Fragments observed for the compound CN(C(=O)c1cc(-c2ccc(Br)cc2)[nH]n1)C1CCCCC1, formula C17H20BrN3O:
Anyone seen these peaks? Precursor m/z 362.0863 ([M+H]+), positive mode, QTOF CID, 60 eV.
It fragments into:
114.0474,29
115.0446,8
154.9494,8
166.9498,4
192.9654,9
193.9604,99
220.9713,12
248.9667,100
